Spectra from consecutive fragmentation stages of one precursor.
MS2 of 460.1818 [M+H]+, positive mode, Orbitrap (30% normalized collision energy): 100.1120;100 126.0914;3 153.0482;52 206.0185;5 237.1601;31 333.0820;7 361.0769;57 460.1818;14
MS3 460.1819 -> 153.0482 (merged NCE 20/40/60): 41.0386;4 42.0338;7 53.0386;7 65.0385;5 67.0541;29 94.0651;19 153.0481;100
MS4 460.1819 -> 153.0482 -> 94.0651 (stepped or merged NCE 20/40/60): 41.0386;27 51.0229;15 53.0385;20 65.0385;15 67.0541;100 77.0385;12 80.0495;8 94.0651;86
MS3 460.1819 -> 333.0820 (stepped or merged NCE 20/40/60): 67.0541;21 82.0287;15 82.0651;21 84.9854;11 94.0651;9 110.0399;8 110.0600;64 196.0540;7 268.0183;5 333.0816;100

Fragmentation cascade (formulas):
C22H27FN5O3S+ -(C7H13NO)-> C15H14FN4O2S+
Q: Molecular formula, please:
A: C22H26FN5O3S
Q: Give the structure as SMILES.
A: CC1CCN(C(=O)C2CCCN(C(=O)c3nnc(C(=O)Nc4ccc(F)cc4)s3)C2)CC1
Q: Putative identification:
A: N-(4-fluorophenyl)-5-[3-(4-methylpiperidine-1-carbonyl)piperidine-1-carbonyl]-1,3,4-thiadiazole-2-carboxamide
